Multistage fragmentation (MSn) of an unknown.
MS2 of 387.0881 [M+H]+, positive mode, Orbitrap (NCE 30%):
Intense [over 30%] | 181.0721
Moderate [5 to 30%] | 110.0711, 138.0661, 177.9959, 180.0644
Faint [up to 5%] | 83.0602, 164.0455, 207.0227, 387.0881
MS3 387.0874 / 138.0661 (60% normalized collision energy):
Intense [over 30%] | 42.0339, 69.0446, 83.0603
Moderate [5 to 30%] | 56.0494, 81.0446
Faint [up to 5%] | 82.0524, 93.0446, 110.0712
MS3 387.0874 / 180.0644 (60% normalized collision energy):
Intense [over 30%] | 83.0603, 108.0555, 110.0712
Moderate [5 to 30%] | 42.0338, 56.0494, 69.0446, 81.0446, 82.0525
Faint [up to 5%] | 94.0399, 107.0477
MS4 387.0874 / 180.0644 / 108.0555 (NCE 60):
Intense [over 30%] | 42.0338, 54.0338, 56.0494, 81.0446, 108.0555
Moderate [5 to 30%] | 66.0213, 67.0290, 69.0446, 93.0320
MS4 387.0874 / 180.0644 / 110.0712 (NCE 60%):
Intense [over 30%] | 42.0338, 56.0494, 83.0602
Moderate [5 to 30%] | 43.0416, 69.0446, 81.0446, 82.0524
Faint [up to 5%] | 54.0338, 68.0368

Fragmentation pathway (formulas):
C16H15N6O4S+, minus C10H7N3O3S gives C6H8N3O+
C16H15N6O4S+, minus C9H7N2O2S gives C7H8N4O2+, minus C2H2NO2 gives C5H6N3+
C16H15N6O4S+, minus C9H7N2O2S gives C7H8N4O2+, minus C2NO2 gives C5H8N3+
FORMULA	C16H14N6O4S
SMILES	Cn1ccnc1C1(CNC(=O)c2cc3cc[nH]c(=O)c3s2)NC(=O)NC1=O
